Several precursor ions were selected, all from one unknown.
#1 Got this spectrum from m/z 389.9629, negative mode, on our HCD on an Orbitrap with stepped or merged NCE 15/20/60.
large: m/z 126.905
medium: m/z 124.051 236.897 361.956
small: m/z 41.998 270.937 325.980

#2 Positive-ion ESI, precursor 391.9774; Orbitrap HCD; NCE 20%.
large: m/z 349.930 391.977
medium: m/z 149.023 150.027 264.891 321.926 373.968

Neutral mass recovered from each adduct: 390.9702 from 389.9629 as [M-H]-, 390.9701 from 391.9774 as [M+H]+.
Neutral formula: C11H11ClIN5O. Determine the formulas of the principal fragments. from the [M-H]- precursor, 236.897 C6H3ClI-; 126.905 I-; 41.998 CNO-. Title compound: 2-chloro-5-iodo-N-(2-propyl-2H-tetrazol-5-yl)benzamide. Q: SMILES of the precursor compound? CCCn1nnc(NC(=O)c2cc(I)ccc2Cl)n1.
